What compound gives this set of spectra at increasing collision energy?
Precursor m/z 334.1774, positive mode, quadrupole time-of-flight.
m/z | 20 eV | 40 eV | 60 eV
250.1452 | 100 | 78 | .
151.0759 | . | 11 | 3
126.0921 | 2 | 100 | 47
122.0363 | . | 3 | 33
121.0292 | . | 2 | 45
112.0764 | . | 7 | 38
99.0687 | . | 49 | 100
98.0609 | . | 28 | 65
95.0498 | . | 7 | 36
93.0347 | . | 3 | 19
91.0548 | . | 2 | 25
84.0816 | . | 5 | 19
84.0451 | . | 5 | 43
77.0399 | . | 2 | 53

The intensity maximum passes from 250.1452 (C14H20NO3+) at low energy to 99.0687 (C5H9NO+) at high energy.
{"adduct": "[M+H]+", "fragments": "250.1452 C14H20NO3+; 151.0759 C9H11O2+; 126.0921 C7H12NO+; 122.0363 C5H4N3O+; 121.0292 C7H5O2+; 112.0764 C6H10NO+; 99.0687 C5H9NO+; 98.0609 C5H8NO+", "formula": "C17H23N3O4", "smiles": "COc1ccccc1OCCN1CCOC(C)C1c1nc(C)no1"}
